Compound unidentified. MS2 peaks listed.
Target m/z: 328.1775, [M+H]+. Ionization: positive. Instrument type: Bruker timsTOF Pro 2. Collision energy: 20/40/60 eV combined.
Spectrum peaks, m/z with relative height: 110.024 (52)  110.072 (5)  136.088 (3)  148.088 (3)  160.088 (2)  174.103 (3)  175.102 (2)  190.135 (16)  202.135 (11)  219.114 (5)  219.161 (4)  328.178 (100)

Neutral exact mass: 327.1695
Provide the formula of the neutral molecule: C17H21N5O2
Rings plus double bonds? 10
Moieties: amide; pyrrolidine
Best-matching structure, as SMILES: Cc1ocnc1C(=O)N1CC(c2nc(C3CC3)n[nH]2)C(C2CC2)C1
